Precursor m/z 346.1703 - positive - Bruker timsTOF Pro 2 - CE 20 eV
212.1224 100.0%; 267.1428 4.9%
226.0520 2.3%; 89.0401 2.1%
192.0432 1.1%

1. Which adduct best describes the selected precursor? [M+H]+
2. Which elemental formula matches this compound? C17H23N5OS
3. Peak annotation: 212.1224 C10H18N3S+
4. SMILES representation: CCc1nc(CN2CCN(C(=O)Nc3ccncc3C)CC2)cs1
5. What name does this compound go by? 4-[(2-ethyl-1,3-thiazol-4-yl)methyl]-N-(3-methylpyridin-4-yl)piperazine-1-carboxamide
